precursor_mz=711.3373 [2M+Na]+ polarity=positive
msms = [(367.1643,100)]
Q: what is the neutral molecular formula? C19H24N2O4
Instrument: Bruker timsTOF Pro 2
Collision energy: stepped 20/40/60 eV
Collision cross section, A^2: 272.0
